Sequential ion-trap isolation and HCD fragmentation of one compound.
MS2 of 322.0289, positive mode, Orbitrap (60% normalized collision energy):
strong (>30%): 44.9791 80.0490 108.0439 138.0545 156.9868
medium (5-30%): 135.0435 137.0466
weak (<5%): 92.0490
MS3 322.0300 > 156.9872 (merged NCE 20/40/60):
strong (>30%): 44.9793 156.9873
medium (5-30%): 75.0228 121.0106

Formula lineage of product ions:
C15H13ClNO3S+ -(C8H7NO3)-> C7H6ClS+
adduct: [M+H]+
formula: C15H12ClNO3S
name: N-(1,3-benzodioxol-5-yl)-2-[(4-chlorophenyl)sulfanyl]acetamide
smiles: O=C(CSc1ccc(Cl)cc1)Nc1ccc2c(c1)OCO2
